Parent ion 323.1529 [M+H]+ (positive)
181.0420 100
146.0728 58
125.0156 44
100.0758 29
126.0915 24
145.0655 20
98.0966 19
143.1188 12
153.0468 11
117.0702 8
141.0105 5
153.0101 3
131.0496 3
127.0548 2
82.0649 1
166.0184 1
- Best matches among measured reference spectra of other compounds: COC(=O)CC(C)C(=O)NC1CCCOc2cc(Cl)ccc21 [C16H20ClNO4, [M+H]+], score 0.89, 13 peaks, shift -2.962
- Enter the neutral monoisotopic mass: 322.1448
- Which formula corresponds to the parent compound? C17H23ClN2O2
- Fragment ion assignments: 181.0420 C10H10ClO+; 145.0655 C10H9O+; 126.0915 C7H12NO+; 125.0156 C7H6Cl+; 100.0758 C5H10NO+
- Write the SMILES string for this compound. CC1NCCCC1C(=O)NC1CCCOc2cc(Cl)ccc21
- Which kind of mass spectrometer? Bruker timsTOF Pro 2
- Which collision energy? 40 eV
- CCS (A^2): 179.5
